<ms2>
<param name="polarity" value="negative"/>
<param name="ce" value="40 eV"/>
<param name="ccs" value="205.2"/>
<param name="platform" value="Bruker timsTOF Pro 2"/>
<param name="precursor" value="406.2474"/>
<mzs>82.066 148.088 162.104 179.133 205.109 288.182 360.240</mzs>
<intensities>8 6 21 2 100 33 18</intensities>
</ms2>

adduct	[M+HCOO]-
fragments	288.182 C15H22N5O-, 205.109 C10H13N4O-, 162.104 C9H12N3-
formula	C19H31N5O2
rdbe	7
smiles	CC(C)c1nnc2n1CC(NC(=O)N1CCCC(OC3CCC3)C1)CC2
